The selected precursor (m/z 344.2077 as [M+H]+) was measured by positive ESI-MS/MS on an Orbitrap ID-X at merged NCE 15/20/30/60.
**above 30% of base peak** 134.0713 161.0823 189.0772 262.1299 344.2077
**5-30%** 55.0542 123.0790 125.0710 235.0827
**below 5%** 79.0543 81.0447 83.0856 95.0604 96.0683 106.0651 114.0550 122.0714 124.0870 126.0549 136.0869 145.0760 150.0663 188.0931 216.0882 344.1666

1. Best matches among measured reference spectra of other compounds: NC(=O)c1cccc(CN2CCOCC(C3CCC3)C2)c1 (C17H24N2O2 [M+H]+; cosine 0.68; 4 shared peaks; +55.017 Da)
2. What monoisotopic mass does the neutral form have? 343.2008
3. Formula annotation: C18H25N5O2
4. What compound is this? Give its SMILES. [nH]1c(C(=O)N(CC)C2CCCCC2)cc(=O)n1-c1nc(C)cc(C)n1
